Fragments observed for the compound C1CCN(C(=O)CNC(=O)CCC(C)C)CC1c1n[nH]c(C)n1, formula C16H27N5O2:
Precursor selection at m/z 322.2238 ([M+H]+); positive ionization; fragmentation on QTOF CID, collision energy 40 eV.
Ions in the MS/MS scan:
81.070 3 C6H9+
98.072 2 C4H8N3+
110.072 2 C5H8N3+
136.087 6 C7H10N3+
138.103 25 C7H12N3+
150.103 2 C8H12N3+
165.114 8 C8H13N4+
167.130 100 C8H15N4+
179.130 4 C9H15N4+
206.141 3 C10H16N5+
207.125 9 C10H15N4O+
224.151 4 C10H18N5O+
